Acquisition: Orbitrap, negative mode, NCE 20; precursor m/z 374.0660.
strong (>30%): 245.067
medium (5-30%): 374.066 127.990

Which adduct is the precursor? [M-H]-
Formula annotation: C16H14ClN5O4
Structure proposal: Cn1c(=O)[nH]c(=O)c2cc(C(=O)NCCOc3ncccc3Cl)cnc21
